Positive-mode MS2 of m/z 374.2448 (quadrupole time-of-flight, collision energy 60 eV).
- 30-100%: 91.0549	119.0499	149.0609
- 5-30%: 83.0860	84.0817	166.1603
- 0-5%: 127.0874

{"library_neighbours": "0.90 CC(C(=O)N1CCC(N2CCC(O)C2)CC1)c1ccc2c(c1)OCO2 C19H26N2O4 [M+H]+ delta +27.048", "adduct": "[M+H]+", "candidate_formulas": "C13H33ClFN7O2 (+1.9 ppm), C20H36ClNO3 (-2.3 ppm), C21H31N3O3 (+2.6 ppm), C18H35ClF3NO (+4.3 ppm), C26H31NO (-8.1 ppm); 28 CHNOPSFCl formulas within 10 ppm", "formula": "C21H31N3O3", "fragments": "166.1603 C11H20N+; 149.0609 C9H9O2+; 119.0499 C8H7O+; 91.0549 C7H7+; 84.0817 C5H10N+; 83.0860 C6H11+", "rdbe": "8", "smiles": "CC(NC(=O)NC1CCN(C2CCCCC2)CC1)c1ccc2c(c1)OCO2"}
